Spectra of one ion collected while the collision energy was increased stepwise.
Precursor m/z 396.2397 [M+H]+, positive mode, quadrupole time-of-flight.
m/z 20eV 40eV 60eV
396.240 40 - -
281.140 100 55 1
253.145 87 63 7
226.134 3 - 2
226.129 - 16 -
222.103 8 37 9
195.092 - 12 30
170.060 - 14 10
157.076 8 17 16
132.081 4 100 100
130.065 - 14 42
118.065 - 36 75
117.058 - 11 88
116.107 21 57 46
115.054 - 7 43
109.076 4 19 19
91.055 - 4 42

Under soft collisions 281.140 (C16H17N4O+) leads; under hard collisions 132.081 (C9H10N+) leads.
Q: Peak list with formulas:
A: 281.140 C16H17N4O+; 253.145 C15H17N4+; 222.103 C14H12N3+; 170.060 C11H8NO+; 157.076 C10H9N2+; 132.081 C9H10N+; 130.065 C9H8N+; 118.065 C8H8N+
Q: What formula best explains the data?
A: C22H29N5O2
Q: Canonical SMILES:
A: Cc1c(-c2cc(CNc3ccccc3CN3CCC(CO)CC3)on2)cnn1C
